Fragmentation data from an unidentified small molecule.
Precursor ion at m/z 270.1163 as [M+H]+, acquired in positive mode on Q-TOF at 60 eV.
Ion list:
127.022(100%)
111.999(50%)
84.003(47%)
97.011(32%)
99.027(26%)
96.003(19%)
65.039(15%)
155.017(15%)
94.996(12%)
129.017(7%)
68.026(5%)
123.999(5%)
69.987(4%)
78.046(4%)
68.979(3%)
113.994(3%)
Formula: C13H19NO3S
Smiles: COCC1CCCN1Cc1ccc(C(=O)OC)s1
Name: methyl 5-{[2-(methoxymethyl)pyrrolidin-1-yl]methyl}thiophene-2-carboxylate
